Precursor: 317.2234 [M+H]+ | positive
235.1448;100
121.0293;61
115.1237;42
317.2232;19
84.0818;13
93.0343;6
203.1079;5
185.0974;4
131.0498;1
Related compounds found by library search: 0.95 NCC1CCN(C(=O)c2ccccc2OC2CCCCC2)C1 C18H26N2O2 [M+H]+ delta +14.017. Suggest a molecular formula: C19H28N2O2. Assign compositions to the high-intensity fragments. 235.1448 C13H19N2O2+, 121.0293 C7H5O2+, 115.1237 C6H15N2+. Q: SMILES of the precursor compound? C1CCCCC1Oc1ccccc1C(=O)N1CCC(CNC)C1. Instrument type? Bruker timsTOF Pro 2. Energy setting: 20/40/60 eV combined. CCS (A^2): 175.5.
